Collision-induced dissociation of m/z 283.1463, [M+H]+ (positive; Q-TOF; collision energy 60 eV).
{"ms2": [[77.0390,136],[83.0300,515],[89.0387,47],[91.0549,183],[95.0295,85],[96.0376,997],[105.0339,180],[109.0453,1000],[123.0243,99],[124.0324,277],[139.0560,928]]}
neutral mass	282.1380
precursor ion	C14H20FN2O3+
fragments	139.0560 C8H8FO+, 109.0453 C7H6F+, 96.0376 C6H5F+
diagnostic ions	109.0453 = fluorobenzyl; 77.0390 = phenyl
formula	C14H19FN2O3
rdbe	6
groups	amide; methoxy; tertiary amine; benzene ring; morpholine; aryl fluoride
smiles	COc1cccc(CN2CCOC(C)C2C(N)=O)c1F
